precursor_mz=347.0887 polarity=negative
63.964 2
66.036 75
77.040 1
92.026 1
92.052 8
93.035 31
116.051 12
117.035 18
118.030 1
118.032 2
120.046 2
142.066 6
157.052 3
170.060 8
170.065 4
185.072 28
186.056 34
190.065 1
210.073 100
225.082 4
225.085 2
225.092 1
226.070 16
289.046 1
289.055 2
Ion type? [M-H]-. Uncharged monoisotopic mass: 348.0955. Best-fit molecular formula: C14H18F2N2O4S. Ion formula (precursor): C14H17F2N2O4S-. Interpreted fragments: 210.073 C11H10F2NO-; 170.065 C8H12NOS-; 170.060 C11H8NO-; 117.035 C8H5O-; 116.051 C8H6N-. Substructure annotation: amide, alcohol, sulfonamide, benzene ring, pyrrolidine. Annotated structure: CC(O)CNS(=O)(=O)c1ccc(C(=O)N2CC(F)C(F)C2)cc1. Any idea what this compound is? 4-[(3R,4S)-3,4-difluoropyrrolidine-1-carbonyl]-N-(2-hydroxypropyl)benzene-1-sulfonamide. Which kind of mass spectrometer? Bruker timsTOF Pro 2. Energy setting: 60 eV. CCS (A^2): 182.8.
